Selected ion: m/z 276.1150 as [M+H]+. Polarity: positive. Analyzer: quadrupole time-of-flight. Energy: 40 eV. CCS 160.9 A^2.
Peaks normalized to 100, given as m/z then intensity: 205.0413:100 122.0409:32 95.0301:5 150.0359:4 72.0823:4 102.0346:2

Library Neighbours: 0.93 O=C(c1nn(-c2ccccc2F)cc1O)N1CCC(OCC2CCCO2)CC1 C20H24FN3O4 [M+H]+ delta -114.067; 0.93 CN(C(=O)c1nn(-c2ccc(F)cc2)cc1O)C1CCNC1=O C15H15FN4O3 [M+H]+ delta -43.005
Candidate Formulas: C16H18ClNO (+0.1 ppm), C14H14FN3O2 (+2.6 ppm), C7H11F2N9O (+8.2 ppm); 23 CHNOPSFCl formulas within 10 ppm
Formula: C14H14FN3O2
Fragments: 205.0413 C10H6FN2O2+; 95.0301 C6H4F+; 72.0823 C4H10N+
Neutral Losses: C4H9N (pyrrolidine) to 205.0413
Smiles: N1(C(=O)c2nn(-c3ccccc3F)cc2O)CCCC1
